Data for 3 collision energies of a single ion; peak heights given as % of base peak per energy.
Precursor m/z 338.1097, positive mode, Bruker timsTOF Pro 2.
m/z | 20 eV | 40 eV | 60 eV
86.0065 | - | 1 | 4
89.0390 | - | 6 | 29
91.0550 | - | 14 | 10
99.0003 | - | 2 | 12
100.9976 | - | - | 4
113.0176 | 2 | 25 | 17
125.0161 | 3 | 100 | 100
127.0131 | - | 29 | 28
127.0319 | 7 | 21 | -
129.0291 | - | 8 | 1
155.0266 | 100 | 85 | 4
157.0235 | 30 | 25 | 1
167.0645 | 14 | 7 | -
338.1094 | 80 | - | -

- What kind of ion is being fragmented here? [M+H]+
- Which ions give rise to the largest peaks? 167.0645 C8H11N2S+, 127.0319 C5H7N2S+, 125.0161 C5H5N2S+, 113.0176 C4H5N2S+, 99.0003 C5H4Cl+, 91.0550 C7H7+, 89.0390 C7H5+
- What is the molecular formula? C16H20ClN3OS
- Structure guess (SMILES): COc1cccc(Cl)c1CNC1CCN(c2nccs2)CC1
